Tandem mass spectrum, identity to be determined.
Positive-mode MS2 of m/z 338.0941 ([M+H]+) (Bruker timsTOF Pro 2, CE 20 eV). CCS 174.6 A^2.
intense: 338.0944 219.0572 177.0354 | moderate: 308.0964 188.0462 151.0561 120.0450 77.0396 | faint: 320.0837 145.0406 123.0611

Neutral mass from [M+H]+: 338.0941 - 1.0073 = 337.0868 Da.
Taking C18H12FN3O3 from the 85 candidates at 10 ppm (+1.6 ppm error, RDBE 14).
Fragment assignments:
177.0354 C10H6FO2+, loss of C8H7N3O
151.0561 C9H8FO+, loss of C9H5N3O2
Observed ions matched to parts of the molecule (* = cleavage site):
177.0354 *C(=O)c1oc2ccc(F)cc2c1C
151.0561 *c1oc2ccc(F)cc2c1C
Best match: Cc1c(C(=O)Nc2nonc2-c2ccccc2)oc2ccc(F)cc12 [C18H12FN3O3]
